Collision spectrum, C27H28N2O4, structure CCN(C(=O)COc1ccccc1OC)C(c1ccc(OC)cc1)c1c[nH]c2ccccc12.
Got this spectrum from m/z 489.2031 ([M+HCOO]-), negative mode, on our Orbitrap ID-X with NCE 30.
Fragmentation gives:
moderate [5 to 30%]: [123.0441 176.0702]
intense [over 30%]: [148.0755]
